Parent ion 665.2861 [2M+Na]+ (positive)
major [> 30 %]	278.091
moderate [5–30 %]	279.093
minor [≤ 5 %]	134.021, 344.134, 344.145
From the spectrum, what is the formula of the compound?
C19H19N3O2
Which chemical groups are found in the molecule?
amide; benzene ring; pyridine
Structure, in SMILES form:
O=C(CNC(=O)C1CC2C=CC1C2)Nc1cccc2cccnc12
Which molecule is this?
2-({bicyclo[2.2.1]hept-5-en-2-yl}formamido)-N-(quinolin-8-yl)acetamide
MS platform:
Bruker timsTOF Pro 2
Which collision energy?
60 eV
CCS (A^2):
254.4
